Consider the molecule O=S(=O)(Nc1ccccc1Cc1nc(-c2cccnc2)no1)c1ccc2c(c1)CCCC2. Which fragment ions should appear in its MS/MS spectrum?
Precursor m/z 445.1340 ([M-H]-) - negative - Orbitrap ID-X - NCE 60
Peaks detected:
{"mz_values": [195.0474,147.0807,117.0452,63.9618,41.9980],
 "intensity_values": [1.00,0.05,0.03,0.47,0.04],
 "label": ["","","","O2S-",""]}
